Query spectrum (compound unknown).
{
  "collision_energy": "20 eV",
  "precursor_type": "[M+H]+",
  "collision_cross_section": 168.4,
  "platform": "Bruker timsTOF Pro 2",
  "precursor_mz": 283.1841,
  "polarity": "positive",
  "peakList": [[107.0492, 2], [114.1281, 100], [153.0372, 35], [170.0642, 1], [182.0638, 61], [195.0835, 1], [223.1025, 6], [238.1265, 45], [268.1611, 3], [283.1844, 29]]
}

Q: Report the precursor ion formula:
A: C15H27N2OS+
Q: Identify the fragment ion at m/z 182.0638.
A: C9H12NOS+
Q: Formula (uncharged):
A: C15H26N2OS
Q: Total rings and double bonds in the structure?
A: 4
Q: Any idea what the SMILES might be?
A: C(NCC(C(C)C)N(C)C)c1ccc(S(C)=O)cc1
